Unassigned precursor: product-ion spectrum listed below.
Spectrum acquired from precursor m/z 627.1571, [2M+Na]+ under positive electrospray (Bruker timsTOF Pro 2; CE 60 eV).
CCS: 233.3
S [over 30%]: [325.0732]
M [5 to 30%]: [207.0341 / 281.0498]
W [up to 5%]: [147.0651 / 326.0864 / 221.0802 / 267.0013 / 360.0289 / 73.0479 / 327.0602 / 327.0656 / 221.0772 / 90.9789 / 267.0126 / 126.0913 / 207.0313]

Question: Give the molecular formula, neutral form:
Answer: C14H14N4O2S
Question: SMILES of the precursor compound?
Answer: Cc1nc(Cc2noc(-c3cc4c(s3)CCCC4)n2)no1
